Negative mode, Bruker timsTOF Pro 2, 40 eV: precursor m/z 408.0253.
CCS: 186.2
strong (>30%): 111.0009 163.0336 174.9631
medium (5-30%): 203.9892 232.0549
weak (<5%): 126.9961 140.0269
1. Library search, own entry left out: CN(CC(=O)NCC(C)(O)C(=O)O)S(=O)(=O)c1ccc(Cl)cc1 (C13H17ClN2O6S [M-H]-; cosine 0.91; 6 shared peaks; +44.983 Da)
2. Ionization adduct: [M-H]-
3. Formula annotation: C17H16ClN3O3S2
4. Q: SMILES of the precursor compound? Cc1cccc2sc(NC(=O)CN(C)S(=O)(=O)c3ccc(Cl)cc3)nc12
5. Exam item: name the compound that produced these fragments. N-(4-methyl-1,3-benzothiazol-2-yl)-2-(N-methyl-4-chlorobenzenesulfonamido)acetamide
